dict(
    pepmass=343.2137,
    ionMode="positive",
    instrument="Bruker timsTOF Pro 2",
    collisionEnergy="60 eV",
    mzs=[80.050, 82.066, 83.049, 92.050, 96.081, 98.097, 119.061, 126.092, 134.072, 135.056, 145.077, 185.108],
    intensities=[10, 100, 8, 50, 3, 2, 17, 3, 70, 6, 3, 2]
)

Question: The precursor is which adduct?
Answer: [M+H]+
Question: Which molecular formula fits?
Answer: C19H26N4O2
Question: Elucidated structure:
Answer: Cc1cccc(-c2noc(CC3CCN(C(=O)CC(C)C)CC3)n2)n1
